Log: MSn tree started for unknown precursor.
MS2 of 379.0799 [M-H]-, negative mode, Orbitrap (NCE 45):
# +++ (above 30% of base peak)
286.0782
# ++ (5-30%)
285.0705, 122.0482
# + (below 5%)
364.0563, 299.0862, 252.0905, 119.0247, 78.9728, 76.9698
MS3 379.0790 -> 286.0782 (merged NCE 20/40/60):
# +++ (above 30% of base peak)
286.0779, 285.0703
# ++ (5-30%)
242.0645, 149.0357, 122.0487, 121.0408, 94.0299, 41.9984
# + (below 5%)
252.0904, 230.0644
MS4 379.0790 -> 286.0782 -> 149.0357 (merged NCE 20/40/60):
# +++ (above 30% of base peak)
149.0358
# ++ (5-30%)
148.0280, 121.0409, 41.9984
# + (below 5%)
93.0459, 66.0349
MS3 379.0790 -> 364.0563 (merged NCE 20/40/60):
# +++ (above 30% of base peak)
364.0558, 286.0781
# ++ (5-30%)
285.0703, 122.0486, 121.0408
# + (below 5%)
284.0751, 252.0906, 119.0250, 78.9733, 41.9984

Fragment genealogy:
C17H19N2O4S2- -(C2H5O2S)-> C15H14N2O2S-
C17H19N2O4S2- -(CH3)-> C16H16N2O4S2-
{"formula": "C17H20N2O4S2", "smiles": "COc1ccc(NC(=O)c2csc3c2CCCC3)cc1NS(C)(=O)=O"}
